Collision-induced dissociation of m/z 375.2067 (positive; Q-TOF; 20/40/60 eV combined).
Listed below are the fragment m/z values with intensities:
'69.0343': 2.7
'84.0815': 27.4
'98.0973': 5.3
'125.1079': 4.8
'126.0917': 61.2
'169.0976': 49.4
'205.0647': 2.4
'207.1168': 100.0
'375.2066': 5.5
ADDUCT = [M+H]+
PRECURSOR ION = C16H31N4O4S+
DIAGNOSTIC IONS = 84.0815 = tetrahydropyridinium (piperidine type)
FORMULA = C16H30N4O4S
GROUPS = lactam; sulfonamide; urea; piperidine
SMILES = CCN(C1CCN(C(=O)NC(C)CN2CCCC2=O)CC1)S(C)(=O)=O
